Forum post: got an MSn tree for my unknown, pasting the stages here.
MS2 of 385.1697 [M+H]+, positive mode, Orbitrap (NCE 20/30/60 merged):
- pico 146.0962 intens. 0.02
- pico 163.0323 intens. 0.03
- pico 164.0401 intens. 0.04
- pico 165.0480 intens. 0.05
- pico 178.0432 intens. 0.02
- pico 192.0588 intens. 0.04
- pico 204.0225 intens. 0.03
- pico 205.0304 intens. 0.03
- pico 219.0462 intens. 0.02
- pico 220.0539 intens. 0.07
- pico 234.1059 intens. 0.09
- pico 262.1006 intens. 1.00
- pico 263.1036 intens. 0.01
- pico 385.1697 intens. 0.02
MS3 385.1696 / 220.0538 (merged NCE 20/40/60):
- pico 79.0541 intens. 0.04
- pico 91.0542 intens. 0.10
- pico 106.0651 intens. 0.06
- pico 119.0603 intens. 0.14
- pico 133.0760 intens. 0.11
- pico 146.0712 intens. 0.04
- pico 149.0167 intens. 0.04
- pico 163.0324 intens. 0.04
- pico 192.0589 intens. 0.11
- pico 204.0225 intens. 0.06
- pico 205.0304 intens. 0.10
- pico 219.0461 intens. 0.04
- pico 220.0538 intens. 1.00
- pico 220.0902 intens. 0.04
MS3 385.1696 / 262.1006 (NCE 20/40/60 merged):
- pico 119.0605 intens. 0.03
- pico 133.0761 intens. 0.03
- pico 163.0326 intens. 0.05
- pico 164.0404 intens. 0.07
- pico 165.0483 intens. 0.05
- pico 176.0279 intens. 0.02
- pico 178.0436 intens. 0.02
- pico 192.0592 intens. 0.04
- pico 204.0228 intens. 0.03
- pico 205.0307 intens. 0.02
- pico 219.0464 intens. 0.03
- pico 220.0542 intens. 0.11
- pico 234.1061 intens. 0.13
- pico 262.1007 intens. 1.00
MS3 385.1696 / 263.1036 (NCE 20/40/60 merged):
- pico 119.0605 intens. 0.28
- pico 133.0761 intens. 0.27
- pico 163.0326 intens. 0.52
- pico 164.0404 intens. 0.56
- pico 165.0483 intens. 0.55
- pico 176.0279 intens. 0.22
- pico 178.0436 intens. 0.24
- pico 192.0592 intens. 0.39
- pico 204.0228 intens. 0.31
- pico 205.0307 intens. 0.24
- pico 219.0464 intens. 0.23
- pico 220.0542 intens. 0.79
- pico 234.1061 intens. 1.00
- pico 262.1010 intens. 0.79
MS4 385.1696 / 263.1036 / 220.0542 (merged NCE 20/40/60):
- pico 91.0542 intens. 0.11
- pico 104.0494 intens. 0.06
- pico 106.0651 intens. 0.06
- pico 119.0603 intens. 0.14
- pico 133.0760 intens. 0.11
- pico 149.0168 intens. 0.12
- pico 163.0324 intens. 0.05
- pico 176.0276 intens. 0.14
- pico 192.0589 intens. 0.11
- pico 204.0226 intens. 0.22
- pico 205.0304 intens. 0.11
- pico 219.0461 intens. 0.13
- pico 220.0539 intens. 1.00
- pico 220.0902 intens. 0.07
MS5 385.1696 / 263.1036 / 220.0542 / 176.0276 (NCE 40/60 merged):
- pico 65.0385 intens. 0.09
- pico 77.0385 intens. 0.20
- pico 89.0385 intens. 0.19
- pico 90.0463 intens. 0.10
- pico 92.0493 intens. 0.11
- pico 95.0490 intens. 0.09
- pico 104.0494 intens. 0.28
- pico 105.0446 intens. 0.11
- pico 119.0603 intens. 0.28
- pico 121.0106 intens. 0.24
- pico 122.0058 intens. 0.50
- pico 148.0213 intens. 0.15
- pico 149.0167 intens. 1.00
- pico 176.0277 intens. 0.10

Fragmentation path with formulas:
C20H25N4O2S+, minus C10H15NO gives C10H10N3OS+
C20H25N4O2S+, minus C7H9NO gives C13H16N3OS+
{"formula": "C20H24N4O2S", "smiles": "COc1ccccc1NC(=O)CSc1nnc2c(n1)C1(C)CCC2C1(C)C"}
